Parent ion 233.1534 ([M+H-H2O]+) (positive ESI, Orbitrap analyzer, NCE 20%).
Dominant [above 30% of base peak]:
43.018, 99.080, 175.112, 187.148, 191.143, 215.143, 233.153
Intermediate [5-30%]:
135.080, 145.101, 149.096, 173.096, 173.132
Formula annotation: C15H22O3. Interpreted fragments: 215.143 C15H19O+, 187.148 C14H19+, 175.112 C12H15O+, 99.080 C6H11O+, 43.018 C2H3O+. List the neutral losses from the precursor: H2O (water) to 215.143. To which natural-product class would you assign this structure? Terpenoids; Sesquiterpenoids; Guaiane sesquiterpenoids. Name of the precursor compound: Procurcumadiol. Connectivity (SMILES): CC1=CC(=O)C(=C(C)C)CC2(O)C1CCC2(C)O. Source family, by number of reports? Zingiberaceae.
